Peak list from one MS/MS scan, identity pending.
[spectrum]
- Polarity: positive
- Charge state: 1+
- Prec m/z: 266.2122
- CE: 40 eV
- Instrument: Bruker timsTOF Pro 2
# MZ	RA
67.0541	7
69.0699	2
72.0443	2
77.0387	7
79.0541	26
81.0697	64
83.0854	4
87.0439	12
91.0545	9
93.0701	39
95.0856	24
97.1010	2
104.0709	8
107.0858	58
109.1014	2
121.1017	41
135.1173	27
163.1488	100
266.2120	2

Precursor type [M+H]+; M(neutral) = 266.2122 - 1.0073 = 265.2049 Da.
Of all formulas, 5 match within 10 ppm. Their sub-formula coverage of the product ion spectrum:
C9H27N7S +0.2 ppm, 2%
C16H27NO2 +2.8 ppm, 97%
C9H24FN7O +8.6 ppm, 31%
Most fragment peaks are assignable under C16H27NO2, so it is kept (+2.8 ppm, RDBE 4).
Interpretation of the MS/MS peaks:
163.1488 C12H19+, loss of C4H9NO2
121.1017 C9H13+, loss of C7H15NO2
107.0858 C8H11+, loss of C8H17NO2
93.0701 C7H9+, loss of C9H19NO2
81.0697 C6H9+, loss of C10H19NO2
Each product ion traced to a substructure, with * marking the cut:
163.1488 *C(C)C12CC3CC(CC(C3)C1)C2
Annotated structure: N-[1-(adamantan-1-yl)ethyl]-3-methoxypropanamide (C16H27NO2), COCCC(=O)NC(C)C12CC3CC(CC(C3)C1)C2
